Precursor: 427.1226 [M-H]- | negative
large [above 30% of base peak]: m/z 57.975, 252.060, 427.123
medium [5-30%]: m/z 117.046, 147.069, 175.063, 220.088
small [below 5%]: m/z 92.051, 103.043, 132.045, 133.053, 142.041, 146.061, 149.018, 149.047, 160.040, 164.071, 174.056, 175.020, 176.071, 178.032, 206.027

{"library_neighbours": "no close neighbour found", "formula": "C24H20N4O2S", "smiles": "c1ccc(-c2nnc(SCC(=O)c3ccc(NC(C)=O)cc3)n2-c2ccccc2)cc1", "instrument": "Orbitrap ID-X, MSn scans merged into one pseudo-MS2", "collision_energy": "NCE 20/40/45/60 merged"}
